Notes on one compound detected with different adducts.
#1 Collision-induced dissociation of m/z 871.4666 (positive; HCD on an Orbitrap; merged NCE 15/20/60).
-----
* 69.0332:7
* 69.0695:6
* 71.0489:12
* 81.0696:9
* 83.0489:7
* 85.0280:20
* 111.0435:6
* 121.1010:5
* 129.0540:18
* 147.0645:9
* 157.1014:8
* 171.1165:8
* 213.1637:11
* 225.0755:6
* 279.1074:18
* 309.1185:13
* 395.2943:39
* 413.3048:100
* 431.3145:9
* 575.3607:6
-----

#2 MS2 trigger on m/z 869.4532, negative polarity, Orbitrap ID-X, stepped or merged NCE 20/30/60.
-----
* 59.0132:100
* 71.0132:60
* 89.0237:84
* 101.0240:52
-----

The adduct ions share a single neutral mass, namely 870.4593 from 871.4666 as [M+H]+, 870.4605 from 869.4532 as [M-H]-.
Formula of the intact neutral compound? C44H70O17
Which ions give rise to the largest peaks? from the [M+H]+ precursor, 413.3048 C27H41O3+; 395.2943 C27H39O2+; 129.0540 C6H9O3+; 85.0280 C4H5O2+; 71.0489 C4H7O+
Q: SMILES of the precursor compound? CC1CCC2(OC1)OC1CC3C4CC=C5CC(OC6OC(CO)C(OC7OCC(O)C(O)C7O)C(O)C6OC6OC(C)C(O)C(O)C6O)CCC5(C)C4CCC3(C)C1(O)C2C
Can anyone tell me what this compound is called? 17-Hydroxy sprengerinin C
